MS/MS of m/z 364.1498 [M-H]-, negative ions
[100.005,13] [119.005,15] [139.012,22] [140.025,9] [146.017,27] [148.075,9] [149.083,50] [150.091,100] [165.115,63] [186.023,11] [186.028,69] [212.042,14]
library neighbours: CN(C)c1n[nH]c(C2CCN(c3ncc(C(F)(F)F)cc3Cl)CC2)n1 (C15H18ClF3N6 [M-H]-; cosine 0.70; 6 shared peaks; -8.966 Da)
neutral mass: 365.1576
formula: C16H18F3N7
fragments: 186.028 C7H3F3N3-, 165.115 C8H13N4-, 149.083 C7H9N4-
smiles: CN(C)c1n[nH]c(C2CCN(c3ccc(C(F)(F)F)c(C#N)n3)CC2)n1
instrument: Bruker timsTOF Pro 2
collision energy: 60 eV
ccs: 212.1
